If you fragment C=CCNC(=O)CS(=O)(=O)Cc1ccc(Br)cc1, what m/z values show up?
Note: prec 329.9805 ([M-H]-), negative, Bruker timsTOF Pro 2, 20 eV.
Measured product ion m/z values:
strong (>30%): 78.9194 [Br-] 161.0143 [C5H7NO3S-] 182.9806 246.9428 [C8H8BrO2S-] 329.9807 [C12H13BrNO3S-]
medium (5-30%): 208.9611 232.9269 [C7H6BrO2S-] 266.0174
weak (<5%): 63.9642 [O2S-]
Ion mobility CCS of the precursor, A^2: 164.5
